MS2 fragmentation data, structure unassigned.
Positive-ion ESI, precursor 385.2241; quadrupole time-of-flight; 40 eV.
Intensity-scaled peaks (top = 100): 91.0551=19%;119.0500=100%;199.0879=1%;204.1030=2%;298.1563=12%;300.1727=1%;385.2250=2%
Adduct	[M+H]+
Formula	C21H28N4O3
Name	[(3S,4R)-4-(1-methyl-1H-pyrazol-4-yl)-1-{3-[(morpholin-4-yl)methyl]benzoyl}pyrrolidin-3-yl]methanol
Smiles	Cn1cc(C2CN(C(=O)c3cccc(CN4CCOCC4)c3)CC2CO)cn1
